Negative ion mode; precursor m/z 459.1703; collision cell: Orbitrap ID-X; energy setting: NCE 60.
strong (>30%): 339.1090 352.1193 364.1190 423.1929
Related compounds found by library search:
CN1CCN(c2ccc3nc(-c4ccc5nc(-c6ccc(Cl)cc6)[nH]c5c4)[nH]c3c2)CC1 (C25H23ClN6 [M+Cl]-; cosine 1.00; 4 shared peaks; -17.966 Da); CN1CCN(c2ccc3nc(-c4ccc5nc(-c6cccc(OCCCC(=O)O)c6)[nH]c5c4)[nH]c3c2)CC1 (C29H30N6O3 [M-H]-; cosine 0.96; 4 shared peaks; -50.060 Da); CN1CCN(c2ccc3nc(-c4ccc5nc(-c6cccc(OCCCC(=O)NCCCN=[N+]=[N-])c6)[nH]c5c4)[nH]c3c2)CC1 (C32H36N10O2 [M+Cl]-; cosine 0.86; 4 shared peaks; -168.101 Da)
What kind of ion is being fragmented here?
[M+Cl]-
Determine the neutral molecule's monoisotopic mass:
424.2012
Formula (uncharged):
C25H24N6O
The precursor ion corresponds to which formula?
C25H24ClN6O-
Fragment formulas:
423.1929 C25H23N6O-, 364.1190 C22H14N5O-, 352.1193 C21H14N5O-
Substance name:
meta-Hoechst
Tentative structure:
CN1CCN(c2ccc3nc(-c4ccc5nc(-c6cccc(O)c6)[nH]c5c4)[nH]c3c2)CC1
